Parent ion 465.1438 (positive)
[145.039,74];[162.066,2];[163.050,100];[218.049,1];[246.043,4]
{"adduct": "[M+H]+", "formula": "C23H21ClN6O3", "groups": "amide, methoxy, pyridine, imidazole, pyrimidine, aryl chloride", "smiles": "COCCOc1nc(-c2ccc(Cl)nc2)nc2c1CN(C(=O)c1ncn3ccccc13)CC2", "name": "THPP-1", "instrument": "Orbitrap ID-X", "collision_energy": "NCE 30%"}
